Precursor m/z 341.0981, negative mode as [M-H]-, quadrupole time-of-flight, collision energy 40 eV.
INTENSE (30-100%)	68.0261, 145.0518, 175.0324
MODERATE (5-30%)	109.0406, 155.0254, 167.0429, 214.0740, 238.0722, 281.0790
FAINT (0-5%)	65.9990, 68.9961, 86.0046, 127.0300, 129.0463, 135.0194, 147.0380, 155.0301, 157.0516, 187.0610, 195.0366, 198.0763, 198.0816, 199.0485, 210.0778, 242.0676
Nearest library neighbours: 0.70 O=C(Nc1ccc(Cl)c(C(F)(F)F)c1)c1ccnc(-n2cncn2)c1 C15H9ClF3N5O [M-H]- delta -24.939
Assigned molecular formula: C13H13F3N6O2
Main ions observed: 281.0790 C13H9N6O2-, 242.0676 C11H8N5O2-, 187.0610 C9H7N4O-, 175.0324 C6H5F2N2O2-, 155.0254 C9H3N2O-, 145.0518 C7H5N4-, 109.0406 C5H5N2O-, 68.0261 C2H2N3-
Rings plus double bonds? 9
Proposed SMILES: CC(NC(=O)c1ccnc(-n2cncn2)c1)C(=O)NCC(F)(F)F
Give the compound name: 2-{[2-(1H-1,2,4-triazol-1-yl)pyridin-4-yl]formamido}-N-(2,2,2-trifluoroethyl)propanamide
